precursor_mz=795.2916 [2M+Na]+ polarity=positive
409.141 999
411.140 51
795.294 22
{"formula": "C20H23ClN4O2", "instrument": "Bruker timsTOF Pro 2", "collision_energy": "20 eV", "ccs": "280.1"}
